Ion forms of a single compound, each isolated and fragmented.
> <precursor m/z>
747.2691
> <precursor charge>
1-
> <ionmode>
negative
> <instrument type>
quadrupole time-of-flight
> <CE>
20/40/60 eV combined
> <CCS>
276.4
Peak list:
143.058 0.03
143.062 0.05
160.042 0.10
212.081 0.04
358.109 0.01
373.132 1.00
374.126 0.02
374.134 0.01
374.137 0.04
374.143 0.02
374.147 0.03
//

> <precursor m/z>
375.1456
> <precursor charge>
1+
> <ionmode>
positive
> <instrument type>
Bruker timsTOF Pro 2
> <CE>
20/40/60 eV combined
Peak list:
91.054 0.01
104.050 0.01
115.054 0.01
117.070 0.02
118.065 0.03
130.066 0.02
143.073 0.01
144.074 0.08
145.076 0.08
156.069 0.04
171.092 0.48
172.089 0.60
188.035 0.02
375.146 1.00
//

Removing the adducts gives 374.1382 from 747.2691 as [2M-H]-; 374.1383 from 375.1456 as [M+H]+.
FORMULA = C21H18N4O3
FRAGMENTS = from the [2M-H]- precursor, 373.132 C21H17N4O3-, 212.081 C12H10N3O-, 160.042 C9H6NO2-, 143.062 C9H7N2-
SMILES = CC(NC(=O)c1ccc2c(c1)C(=O)N(C)C2=O)c1ccc(-n2ccnc2)cc1
